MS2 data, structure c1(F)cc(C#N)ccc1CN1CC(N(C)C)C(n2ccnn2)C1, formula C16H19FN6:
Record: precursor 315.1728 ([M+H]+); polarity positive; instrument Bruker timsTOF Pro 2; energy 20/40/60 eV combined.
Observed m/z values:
peaks = [(134.041,100,"C8H5FN+"),(201.083,43,"C12H10FN2+"),(315.173,36,"C16H20FN6+"),(272.144,34,"C15H17FN4+"),(220.125,20,"C12H15FN3+"),(107.030,15,"C7H4F+"),(96.070,15),(246.141,13,"C14H17FN3+"),(81.046,12,"C4H5N2+"),(84.082,12,"C5H10N+"),(83.062,11,"C4H7N2+"),(203.098,8,"C12H12FN2+"),(177.083,6,"C10H10FN2+")]
CCS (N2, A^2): 177.5
